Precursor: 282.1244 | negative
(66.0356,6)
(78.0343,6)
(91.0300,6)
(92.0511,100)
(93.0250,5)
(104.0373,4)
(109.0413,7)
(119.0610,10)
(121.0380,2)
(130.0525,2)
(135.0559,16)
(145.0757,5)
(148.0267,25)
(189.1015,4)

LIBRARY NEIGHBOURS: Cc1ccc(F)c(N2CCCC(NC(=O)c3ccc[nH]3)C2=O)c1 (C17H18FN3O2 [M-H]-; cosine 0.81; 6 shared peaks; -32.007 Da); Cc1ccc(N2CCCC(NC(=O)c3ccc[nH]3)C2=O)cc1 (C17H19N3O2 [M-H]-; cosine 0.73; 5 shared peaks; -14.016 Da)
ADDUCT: [M-H]-
FORMULA: C16H17N3O2
FRAGMENTS: 148.0267 C7H4N2O2-; 135.0559 C7H7N2O-; 119.0610 C7H7N2-; 109.0413 C5H5N2O-; 92.0511 C6H6N-
SMILES: CC1CC(NC(=O)c2ccc[nH]2)C(=O)N1c1ccccc1
INSTRUMENT: Bruker timsTOF Pro 2
COLLISION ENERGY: 40 eV
CCS: 173.9
